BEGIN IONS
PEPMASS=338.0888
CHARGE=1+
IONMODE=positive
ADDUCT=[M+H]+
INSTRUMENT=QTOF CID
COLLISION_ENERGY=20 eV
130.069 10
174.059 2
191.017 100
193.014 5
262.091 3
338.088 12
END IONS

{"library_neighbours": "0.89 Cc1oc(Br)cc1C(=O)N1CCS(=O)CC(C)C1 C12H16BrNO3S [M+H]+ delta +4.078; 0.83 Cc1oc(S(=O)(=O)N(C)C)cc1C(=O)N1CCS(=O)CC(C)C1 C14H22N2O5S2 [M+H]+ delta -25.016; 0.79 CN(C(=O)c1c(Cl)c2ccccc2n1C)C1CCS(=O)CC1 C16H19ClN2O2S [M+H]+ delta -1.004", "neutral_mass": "337.0806", "formula": "C16H19NO3S2", "fragments": "191.017 C10H7O2S+; 130.069 C6H12NS+", "smiles": "c1cc(C(=O)N2CCS(=O)C(C)(C)C2)sc1-c1ccc(C)o1"}
